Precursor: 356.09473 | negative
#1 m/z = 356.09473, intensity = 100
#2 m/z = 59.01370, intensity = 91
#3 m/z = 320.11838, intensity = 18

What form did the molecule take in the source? [M-H]-. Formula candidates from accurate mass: C10H18F2N5O5P (+1.8 ppm), C9H20ClF4N5OS (+1.9 ppm), C12H14ClF2N9 (-2.4 ppm), C16H21Cl2N3O2 (+2.6 ppm), C9H17F2N7O4S (-3.0 ppm); 48 CHNOPSFCl formulas within 5 ppm. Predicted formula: C16H21Cl2N3O2. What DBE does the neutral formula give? 7. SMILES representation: Cn1c(CCCC(=O)O)nc2cc(N(CCCl)CCCl)ccc21. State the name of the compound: Bendamustine. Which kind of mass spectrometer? Orbitrap ID-X. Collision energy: NCE 30.
